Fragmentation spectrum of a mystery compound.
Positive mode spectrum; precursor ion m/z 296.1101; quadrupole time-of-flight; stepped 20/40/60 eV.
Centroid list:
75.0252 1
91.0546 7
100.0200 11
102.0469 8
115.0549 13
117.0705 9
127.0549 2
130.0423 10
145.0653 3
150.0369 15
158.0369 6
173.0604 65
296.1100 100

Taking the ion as [M+H]+, the neutral mass is 296.1101 - 1.0073 = 295.1028 Da.
Formula: C15H15F2NO3, +2.8 ppm, RDBE 8 (one of 32 candidates at 10 ppm).
Observed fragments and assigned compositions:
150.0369 C5H6F2NO2+, loss of C10H10O
145.0653 C10H9O+, loss of C5H7F2NO2
102.0469 C8H6+, loss of C7H10F2NO3
91.0546 C7H7+, loss of C8H9F2NO3
Fragment-to-structure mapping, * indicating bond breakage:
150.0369 *C(=O)N1CC(O)(C(F)F)C1
145.0653 *c1c(CC)oc2ccccc12
Name: 3-(difluoromethyl)-1-(2-ethyl-1-benzofuran-3-carbonyl)azetidin-3-ol; Formula: C15H15F2NO3; SMILES: CCc1oc2ccccc2c1C(=O)N1CC(O)(C(F)F)C1
